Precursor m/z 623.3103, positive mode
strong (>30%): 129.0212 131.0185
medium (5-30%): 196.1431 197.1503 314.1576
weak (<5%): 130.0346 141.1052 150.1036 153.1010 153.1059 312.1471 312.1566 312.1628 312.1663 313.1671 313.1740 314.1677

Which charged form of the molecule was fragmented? [2M+H]+. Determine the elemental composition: C14H22ClN5O. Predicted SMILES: CC(C)N1C(=O)NC2CN(Cc3c(Cl)cnn3C)CCC21. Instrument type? Bruker timsTOF Pro 2. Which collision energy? 60 eV. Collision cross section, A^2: 231.0.
